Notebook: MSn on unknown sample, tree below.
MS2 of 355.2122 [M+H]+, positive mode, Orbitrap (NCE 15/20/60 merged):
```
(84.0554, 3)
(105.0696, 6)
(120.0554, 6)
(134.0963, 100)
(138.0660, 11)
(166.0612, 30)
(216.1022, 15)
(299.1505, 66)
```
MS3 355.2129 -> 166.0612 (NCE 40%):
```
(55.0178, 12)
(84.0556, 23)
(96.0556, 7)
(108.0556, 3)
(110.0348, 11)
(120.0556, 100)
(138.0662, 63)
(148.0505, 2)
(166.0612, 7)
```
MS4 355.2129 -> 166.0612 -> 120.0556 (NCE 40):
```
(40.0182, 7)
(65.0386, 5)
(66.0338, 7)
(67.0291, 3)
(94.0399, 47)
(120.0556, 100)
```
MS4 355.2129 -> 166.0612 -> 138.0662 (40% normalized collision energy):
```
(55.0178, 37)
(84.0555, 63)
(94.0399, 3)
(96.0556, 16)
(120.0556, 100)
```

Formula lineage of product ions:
C20H27N4O2+ -(C13H19N)-> C7H8N3O2+ -(CH2O2)-> C6H6N3+
C20H27N4O2+ -(C13H19N)-> C7H8N3O2+ -(CO)-> C6H8N3O+
1. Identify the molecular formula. C20H26N4O2
2. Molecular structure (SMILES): Cc1cccc(N2CC(C(=O)Nc3ccnn3C(C)(C)C)CC2=O)c1C
